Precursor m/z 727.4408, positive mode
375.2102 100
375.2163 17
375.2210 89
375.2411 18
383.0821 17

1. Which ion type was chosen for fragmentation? [2M+Na]+
2. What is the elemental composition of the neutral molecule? C21H28N4O
3. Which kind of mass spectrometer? Bruker timsTOF Pro 2
4. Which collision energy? 60 eV
5. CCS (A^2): 265.1
